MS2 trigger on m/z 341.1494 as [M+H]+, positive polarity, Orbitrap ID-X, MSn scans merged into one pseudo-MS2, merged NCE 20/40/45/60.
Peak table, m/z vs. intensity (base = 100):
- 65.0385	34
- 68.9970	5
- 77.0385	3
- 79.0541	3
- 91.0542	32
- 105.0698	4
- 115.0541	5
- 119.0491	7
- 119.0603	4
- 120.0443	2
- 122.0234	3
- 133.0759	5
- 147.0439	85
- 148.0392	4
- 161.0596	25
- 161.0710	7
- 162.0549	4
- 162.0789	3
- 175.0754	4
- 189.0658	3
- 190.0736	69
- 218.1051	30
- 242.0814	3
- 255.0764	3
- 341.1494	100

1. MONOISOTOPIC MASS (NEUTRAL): 340.1423
2. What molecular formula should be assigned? C19H20N2O4
3. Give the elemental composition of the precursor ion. C19H21N2O4+
4. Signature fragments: 77.0385 = phenyl
5. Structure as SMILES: CCOc1ccc(-c2n[nH]c(C)c2Oc2cccc(OC)c2)c(O)c1
